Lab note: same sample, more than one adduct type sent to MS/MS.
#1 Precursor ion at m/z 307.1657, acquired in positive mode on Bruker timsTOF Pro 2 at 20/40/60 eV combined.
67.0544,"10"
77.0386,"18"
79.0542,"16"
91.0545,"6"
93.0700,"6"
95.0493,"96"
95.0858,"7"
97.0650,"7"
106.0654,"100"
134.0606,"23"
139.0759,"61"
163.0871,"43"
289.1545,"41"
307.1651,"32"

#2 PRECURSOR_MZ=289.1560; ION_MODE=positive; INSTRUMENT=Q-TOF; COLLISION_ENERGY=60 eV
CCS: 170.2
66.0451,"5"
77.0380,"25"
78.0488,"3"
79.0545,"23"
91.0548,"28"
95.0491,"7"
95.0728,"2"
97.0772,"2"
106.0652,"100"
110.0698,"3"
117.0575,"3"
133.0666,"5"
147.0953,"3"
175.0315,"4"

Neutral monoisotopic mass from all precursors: 306.1584 from 307.1657 as [M+H]+, 306.1593 from 289.1560 as [M+H-H2O]+.
Formula: C16H22N2O4
Fragments: from the [M+H]+ precursor, 289.1545 C16H21N2O3+, 163.0871 C9H11N2O+, 139.0759 C8H11O2+, 106.0654 C7H8N+, 95.0493 C6H7O+
Smiles: CCc1ccnc(C(=O)NCC(C(=O)O)C2CCOCC2)c1
